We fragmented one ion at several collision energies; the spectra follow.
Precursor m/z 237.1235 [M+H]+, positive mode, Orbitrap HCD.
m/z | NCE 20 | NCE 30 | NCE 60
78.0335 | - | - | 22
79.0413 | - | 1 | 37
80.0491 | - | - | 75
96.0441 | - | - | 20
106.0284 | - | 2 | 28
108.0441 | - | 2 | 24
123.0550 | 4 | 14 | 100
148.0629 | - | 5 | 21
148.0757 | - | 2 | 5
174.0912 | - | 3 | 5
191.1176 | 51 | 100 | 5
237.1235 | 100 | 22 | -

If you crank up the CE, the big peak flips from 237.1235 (C12H17N2O3+) to 123.0550 (C6H7N2O+).
For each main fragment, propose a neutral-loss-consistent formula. 191.1176 C11H15N2O+; 148.0629 C8H8N2O+; 123.0550 C6H7N2O+; 108.0441 C6H6NO+; 106.0284 C6H4NO+; 96.0441 C5H6NO+; 80.0491 C5H6N+; 79.0413 C5H5N+. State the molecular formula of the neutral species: C12H16N2O3. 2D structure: CC(C)C(C)(NC(=O)c1cccnc1)C(=O)O.
